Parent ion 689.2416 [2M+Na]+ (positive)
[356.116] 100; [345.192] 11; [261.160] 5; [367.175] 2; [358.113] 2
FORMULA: C15H19N5O2S
INSTRUMENT: Bruker timsTOF Pro 2
COLLISION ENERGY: 20 eV
CCS: 247.9
